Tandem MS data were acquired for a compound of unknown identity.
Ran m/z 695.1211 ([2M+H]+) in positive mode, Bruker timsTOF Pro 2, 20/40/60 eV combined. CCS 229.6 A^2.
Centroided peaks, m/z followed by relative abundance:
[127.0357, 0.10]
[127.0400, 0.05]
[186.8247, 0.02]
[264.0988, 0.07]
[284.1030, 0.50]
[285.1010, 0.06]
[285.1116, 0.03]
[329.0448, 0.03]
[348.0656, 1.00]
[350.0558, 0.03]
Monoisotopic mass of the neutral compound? 347.0574
Formula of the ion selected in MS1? C26H31F4N6O4S4+
Determine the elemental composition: C13H15F2N3O2S2
Detected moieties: sulfonamide; benzene ring; aryl fluoride
Inferred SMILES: CC(C)Cc1nnc(NS(=O)(=O)Cc2ccc(F)cc2F)s1
